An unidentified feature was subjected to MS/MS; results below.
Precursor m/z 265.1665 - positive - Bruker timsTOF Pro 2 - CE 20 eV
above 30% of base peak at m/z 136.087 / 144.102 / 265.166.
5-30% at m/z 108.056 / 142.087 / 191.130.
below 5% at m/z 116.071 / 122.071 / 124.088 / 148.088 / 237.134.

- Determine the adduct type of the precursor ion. [M+H]+
- MONOISOTOPIC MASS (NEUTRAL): 264.1586
- Elemental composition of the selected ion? C13H21N4O2+
- Can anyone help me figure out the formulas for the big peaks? 191.130 C10H15N4+; 148.088 C8H10N3+; 144.102 C7H14NO2+; 142.087 C7H12NO2+; 136.087 C7H10N3+; 124.088 C6H10N3+; 116.071 C5H10NO2+; 108.056 C5H6N3+
- What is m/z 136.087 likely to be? C7H10N3+
- Losses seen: C3H6O2 (C3H6O2 (methyl acetate or propionic acid)) to 191.130
- Give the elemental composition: C13H20N4O2
- Calc. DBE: 6
- What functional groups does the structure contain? ester; tertiary amine; aniline nitrogen
- Proposed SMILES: CCOC(=O)CN1CCCN(c2cnccn2)CC1
